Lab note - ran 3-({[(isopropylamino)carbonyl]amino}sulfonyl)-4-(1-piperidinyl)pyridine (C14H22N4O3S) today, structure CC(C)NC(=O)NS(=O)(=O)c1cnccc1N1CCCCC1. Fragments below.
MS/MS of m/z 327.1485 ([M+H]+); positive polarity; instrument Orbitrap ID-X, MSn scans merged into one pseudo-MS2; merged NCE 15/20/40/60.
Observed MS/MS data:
242.096 999
79.041 273
133.076 241
268.075 210
161.107 93
327.148 66
106.065 46
84.081 43
